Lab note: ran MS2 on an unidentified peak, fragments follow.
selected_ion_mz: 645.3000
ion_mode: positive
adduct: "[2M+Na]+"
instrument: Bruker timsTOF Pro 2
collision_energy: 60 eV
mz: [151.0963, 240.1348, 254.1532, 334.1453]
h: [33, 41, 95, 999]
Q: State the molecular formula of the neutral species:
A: C16H25NO3S
Q: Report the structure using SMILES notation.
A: CCCN(C(=O)C(C)S(C)(=O)=O)C(CC)c1ccccc1
